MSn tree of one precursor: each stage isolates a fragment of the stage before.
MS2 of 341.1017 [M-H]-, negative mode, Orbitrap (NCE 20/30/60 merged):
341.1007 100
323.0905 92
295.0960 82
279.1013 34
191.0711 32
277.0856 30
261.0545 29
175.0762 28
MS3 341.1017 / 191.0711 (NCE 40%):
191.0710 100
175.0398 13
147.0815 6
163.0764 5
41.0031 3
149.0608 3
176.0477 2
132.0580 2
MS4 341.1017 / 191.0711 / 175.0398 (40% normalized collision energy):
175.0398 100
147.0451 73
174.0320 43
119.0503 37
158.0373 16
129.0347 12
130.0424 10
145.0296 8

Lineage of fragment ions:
C19H17O6-, minus C8H6O3 gives C11H11O3-, minus CH4 gives C10H7O3-
1. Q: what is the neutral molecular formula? C19H18O6
2. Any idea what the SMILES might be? CC1CC(=O)C2=C(C1)C1OC1C1(O)C2C(=O)c2cccc(O)c2C1O
3. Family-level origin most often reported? Streptomycetaceae
